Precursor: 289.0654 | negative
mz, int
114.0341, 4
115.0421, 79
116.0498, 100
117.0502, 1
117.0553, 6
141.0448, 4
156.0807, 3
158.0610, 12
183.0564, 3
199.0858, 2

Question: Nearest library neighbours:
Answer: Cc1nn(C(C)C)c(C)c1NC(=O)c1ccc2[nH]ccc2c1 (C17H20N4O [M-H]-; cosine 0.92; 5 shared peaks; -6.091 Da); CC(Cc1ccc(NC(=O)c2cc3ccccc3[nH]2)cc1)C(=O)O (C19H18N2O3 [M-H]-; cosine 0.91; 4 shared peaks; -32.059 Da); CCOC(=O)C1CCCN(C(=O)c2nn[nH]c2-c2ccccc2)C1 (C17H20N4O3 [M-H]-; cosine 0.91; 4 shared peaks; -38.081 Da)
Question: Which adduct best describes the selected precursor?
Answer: [M-H]-
Question: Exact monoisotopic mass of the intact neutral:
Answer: 290.0725
Question: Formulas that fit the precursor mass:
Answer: C6H16ClFN6O2S (-0.4 ppm), C14H14N2O3S (+0.6 ppm), C8H17Cl2FN4O2 (+4.9 ppm), C14H17ClF2S (+6.6 ppm); 57 CHNOPSFCl formulas within 10 ppm
Question: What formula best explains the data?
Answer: C14H14N2O3S
Question: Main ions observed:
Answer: 141.0448 C9H5N2-, 116.0498 C8H6N-, 114.0341 C8H4N-
Question: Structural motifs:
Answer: carboxylic acid; amide; thioether; benzene ring; indole
Question: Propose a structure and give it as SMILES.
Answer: O=C(NC1(C(=O)O)CCSC1)c1cccc2[nH]ccc12
Question: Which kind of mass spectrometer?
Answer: Bruker timsTOF Pro 2
Question: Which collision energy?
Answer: 60 eV
Question: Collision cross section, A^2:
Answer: 180.5
